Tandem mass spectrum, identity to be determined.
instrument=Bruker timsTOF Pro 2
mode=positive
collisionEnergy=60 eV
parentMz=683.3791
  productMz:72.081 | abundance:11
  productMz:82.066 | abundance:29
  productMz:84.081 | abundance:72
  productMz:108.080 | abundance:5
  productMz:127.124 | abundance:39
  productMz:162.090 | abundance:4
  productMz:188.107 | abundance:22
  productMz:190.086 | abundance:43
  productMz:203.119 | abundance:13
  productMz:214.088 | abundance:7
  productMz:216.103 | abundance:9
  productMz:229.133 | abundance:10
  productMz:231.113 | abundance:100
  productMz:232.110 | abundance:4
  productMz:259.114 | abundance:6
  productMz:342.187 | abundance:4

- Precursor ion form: [2M+H]+
- Composition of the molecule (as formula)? C18H23N5O2
- Deduced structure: Cc1c(C(=O)Nc2ccc3c(c2)CCCO3)nnn1C1CCNCC1
